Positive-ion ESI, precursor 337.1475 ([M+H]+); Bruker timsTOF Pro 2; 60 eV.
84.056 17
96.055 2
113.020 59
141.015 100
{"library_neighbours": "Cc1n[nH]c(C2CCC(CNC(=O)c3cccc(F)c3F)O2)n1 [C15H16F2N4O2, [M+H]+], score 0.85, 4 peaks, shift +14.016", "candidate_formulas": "C16H18F2N4O2 (+1.3 ppm), C10H20N6O7 (+2.6 ppm), C15H22F2O6 (+5.3 ppm); 57 CHNOPSFCl formulas within 10 ppm", "formula": "C16H18F2N4O2", "rdbe": "9", "groups": "amide, benzene ring, pyrazole, aryl fluoride", "smiles": "CC(C)(C)n1cc(NC(=O)CNC(=O)c2cc(F)cc(F)c2)cn1"}
